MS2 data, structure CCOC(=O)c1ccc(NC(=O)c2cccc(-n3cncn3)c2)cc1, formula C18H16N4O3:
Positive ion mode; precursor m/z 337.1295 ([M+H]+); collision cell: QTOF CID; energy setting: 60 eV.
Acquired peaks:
strong (>30%): 90.034 [C6H4N+] 117.045 144.056 [C8H6N3+] 172.051 [C9H6N3O+]
medium (5-30%): 76.031 [C6H4+] 89.038 [C7H5+] 93.033 [C6H5O+] 121.029 [C7H5O2+]
weak (<5%): 63.024 65.039 75.023 [C6H3+] 108.044 [C6H6NO+] 145.040
CCS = 182.9
